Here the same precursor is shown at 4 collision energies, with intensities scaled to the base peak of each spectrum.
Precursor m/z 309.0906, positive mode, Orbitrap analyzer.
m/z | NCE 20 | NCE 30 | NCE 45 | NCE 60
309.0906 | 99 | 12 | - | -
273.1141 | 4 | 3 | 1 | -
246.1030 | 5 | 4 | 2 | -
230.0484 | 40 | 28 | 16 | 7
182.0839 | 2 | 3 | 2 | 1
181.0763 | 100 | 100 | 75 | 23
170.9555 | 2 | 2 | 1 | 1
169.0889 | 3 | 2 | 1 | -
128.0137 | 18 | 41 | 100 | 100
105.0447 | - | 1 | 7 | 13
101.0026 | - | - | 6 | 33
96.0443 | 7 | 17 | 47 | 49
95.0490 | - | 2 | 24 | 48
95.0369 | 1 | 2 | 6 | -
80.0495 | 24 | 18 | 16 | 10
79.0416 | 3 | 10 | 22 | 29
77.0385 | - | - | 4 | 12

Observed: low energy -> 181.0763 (C12H9N2+) base peak; high energy -> 128.0137 (C5H5ClN2+) base peak.
ADDUCT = [M+H]+
FRAGMENTS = 230.0484 C12H9ClN3+; 181.0763 C12H9N2+; 128.0137 C5H5ClN2+; 105.0447 C6H5N2+; 80.0495 C5H6N+; 79.0416 C5H5N+; 77.0385 C6H5+
FORMULA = C17H13ClN4
SMILES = Clc1ccc(NN=C(c2ccccc2)c2ccccn2)nc1
